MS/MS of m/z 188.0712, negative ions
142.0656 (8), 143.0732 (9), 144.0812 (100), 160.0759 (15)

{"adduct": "[M-H]-", "candidate_formulas": "C6H12ClN5 (+1.9 ppm), C11H11NO2 (-2.7 ppm), C6H11F4NO (+4.2 ppm)", "formula": "C11H11NO2", "rdbe": "7", "smiles": "Cc1ccc2[nH]c(C(=O)O)c(C)c2c1", "instrument": "Orbitrap ID-X", "collision_energy": "NCE 60%"}
